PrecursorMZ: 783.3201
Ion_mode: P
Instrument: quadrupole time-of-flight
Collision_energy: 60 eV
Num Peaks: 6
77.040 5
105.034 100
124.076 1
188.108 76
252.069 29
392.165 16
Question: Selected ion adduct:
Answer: [2M+H]+
Question: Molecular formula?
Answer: C19H25N3O4S
Question: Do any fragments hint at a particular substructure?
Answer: 105.034 = benzoyl; 77.040 = phenyl
Question: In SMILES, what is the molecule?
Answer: CC(C)c1cc(CNS(=O)(=O)C2CCCN(C(=O)c3ccccc3)C2)on1
